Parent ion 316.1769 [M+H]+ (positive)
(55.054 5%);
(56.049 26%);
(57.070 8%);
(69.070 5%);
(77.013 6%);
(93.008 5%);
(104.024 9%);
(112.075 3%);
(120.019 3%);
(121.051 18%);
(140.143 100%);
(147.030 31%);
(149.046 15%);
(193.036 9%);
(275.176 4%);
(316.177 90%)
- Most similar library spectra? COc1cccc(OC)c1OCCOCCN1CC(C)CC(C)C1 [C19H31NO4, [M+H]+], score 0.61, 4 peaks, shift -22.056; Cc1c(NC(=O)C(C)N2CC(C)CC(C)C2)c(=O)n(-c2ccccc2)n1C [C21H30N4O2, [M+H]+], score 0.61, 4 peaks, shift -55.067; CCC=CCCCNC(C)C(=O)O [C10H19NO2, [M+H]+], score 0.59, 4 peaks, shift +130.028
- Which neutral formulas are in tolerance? C16H21N5O2 (+0.3 ppm), C8H23ClFN9O (-0.6 ppm), C12H26FNO7 (+0.9 ppm), C13H22FN5O3 (-3.3 ppm); 12 CHNOPSFCl formulas within 5 ppm
- So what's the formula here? C16H21N5O2
- Which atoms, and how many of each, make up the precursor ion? C16H22N5O2+
- Loss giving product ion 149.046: C10H17NO
- Which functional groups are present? amide; piperidine; pyrimidine
- Connectivity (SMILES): n1c(C(=O)N2CCC(C(C)(C)C)CC2)c(=O)[nH]c2ncncc12
- Instrument: Orbitrap ID-X
- Collision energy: merged NCE 20/45/60
